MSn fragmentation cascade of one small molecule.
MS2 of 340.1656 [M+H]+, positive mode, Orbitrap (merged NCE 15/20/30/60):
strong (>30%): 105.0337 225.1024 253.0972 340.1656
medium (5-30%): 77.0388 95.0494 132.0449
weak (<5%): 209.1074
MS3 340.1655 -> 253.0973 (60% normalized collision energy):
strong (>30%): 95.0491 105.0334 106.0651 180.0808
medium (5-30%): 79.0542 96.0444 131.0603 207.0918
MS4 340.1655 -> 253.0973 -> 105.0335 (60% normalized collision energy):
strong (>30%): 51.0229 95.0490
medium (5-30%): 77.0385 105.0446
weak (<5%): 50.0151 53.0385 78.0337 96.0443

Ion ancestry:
C19H22N3O3+ -(C4H9NO)-> C15H13N2O2+ -(C8H8N2O)-> C7H5O+
FORMULA: C19H21N3O3
SMILES: O=C(NC(Cc1cccnc1)C(=O)NC1CCOC1)c1ccccc1
